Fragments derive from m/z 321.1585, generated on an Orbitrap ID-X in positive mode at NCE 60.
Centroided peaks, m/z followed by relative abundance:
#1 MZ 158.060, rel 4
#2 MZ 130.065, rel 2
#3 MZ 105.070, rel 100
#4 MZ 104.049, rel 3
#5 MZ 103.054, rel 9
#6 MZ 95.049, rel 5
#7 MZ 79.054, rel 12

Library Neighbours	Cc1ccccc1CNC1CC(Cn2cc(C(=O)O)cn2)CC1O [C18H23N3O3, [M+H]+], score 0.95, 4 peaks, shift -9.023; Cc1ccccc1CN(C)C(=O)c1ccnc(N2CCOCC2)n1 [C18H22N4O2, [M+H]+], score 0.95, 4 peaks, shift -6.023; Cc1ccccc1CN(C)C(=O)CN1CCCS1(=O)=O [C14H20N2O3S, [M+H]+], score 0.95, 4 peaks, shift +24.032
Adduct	[M+H]+
Neutral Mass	320.1525
Candidate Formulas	C13H25FN4S2 (+2.4 ppm), C14H25ClN2O4 (+2.9 ppm), C20H20N2O2 (-3.9 ppm); 17 CHNOPSFCl formulas within 5 ppm
Formula	C20H20N2O2
Precursor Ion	C20H21N2O2+
Name	N-[(2-METHYLPHENYL)METHYL]-3-(3-PHENYL-1,2-OXAZOL-4-YL)PROPANAMIDE
Smiles	Cc1ccccc1CNC(=O)CCc1conc1-c1ccccc1
